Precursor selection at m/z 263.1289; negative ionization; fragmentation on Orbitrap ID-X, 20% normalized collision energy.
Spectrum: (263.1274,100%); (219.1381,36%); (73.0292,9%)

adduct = [M-H]-
formula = C15H20O4
